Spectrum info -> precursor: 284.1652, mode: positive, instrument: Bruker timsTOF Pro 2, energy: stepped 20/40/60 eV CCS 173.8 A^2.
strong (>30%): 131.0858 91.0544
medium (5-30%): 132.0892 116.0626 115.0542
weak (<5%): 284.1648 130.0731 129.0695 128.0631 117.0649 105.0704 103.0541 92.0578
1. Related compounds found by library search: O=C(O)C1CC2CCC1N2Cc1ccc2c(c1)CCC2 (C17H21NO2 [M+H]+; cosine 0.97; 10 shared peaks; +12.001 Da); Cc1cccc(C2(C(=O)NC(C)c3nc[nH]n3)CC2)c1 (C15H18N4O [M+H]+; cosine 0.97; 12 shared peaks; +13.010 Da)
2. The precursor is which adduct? [M+H-H2O]+
3. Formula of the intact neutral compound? C18H23NO3
4. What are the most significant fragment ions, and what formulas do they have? 131.0858 C10H11+, 129.0695 C10H9+, 116.0626 C9H8+, 115.0542 C9H7+, 91.0544 C7H7+
5. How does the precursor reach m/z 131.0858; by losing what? C8H11NO2
6. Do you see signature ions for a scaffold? 91.0544 = benzyl/tropylium
7. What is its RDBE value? 8
8. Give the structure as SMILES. O=C(O)C1CCCC(C(=O)NCc2ccc(C3CC3)cc2)C1
